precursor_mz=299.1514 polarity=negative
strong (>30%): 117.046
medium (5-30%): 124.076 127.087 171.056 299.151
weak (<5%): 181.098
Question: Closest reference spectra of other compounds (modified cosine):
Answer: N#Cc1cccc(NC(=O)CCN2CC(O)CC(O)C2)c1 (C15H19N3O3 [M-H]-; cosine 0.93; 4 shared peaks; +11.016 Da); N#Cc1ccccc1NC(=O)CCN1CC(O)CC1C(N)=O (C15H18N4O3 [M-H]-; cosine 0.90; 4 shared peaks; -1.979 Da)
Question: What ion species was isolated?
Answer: [M-H]-
Question: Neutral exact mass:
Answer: 300.1586
Question: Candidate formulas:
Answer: C16H20N4O2 (+0.2 ppm), C8H24N6O4S (+2.3 ppm), C9H17FN10O (+5.3 ppm), C10H22F2N4O4 (-7.4 ppm); 28 CHNOPSFCl formulas within 10 ppm
Question: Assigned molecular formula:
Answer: C16H20N4O2
Question: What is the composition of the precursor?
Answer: C16H19N4O2-
Question: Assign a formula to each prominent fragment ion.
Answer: 171.056 C10H7N2O-; 127.087 C6H11N2O-; 124.076 C7H10NO-; 117.046 C7H5N2-
Question: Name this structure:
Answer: 1-{2-[(2-cyanophenyl)carbamoyl]ethyl}-N-methylpyrrolidine-2-carboxamide
Question: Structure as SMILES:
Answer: CNC(=O)C1CCCN1CCC(=O)Nc1ccccc1C#N
Question: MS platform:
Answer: Bruker timsTOF Pro 2
Question: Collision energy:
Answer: 20/40/60 eV combined
Question: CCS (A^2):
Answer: 172.9
